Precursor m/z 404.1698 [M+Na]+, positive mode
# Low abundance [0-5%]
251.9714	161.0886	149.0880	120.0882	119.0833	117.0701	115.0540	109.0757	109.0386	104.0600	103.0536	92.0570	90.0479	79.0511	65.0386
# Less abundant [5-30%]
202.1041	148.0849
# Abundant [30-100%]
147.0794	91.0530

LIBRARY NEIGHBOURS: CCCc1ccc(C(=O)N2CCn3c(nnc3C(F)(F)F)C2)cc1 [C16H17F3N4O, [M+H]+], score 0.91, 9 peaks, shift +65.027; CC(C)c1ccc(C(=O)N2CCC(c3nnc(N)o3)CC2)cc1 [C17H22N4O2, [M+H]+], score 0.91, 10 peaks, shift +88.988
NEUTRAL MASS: 381.1801
FORMULA: C20H23N5O3
PRECURSOR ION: C20H23N5NaO3+
FRAGMENTS: 147.0794 C10H11O+; 117.0701 C9H9+; 115.0540 C9H7+; 90.0479 C7H6+
GROUPS: amide; benzene ring; morpholine; pyrazole
SMILES: C(CC)c1ccc(C(=O)N2CCOCC2c2noc(-c3cnn(C)c3)n2)cc1
INSTRUMENT: Bruker timsTOF Pro 2
COLLISION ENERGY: 60 eV
CCS: 212.4
